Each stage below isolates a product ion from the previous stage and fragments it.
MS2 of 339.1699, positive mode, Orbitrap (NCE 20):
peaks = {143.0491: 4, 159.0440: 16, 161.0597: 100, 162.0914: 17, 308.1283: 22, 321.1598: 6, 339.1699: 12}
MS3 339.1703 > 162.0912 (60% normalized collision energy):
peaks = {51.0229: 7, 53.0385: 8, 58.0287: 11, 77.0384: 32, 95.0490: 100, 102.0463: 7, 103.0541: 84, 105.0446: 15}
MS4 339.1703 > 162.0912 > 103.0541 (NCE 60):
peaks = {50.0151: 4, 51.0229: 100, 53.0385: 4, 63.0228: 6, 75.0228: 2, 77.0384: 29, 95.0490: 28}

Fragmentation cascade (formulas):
C20H23N2O3+ -(C10H11NO2)-> C10H12NO+ -(C2H5NO)-> C8H7+
adduct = [M+H]+
formula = C20H22N2O3
smiles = CNC(=O)c1cccc(CCNC(=O)c2cccc3c2CCOC3)c1
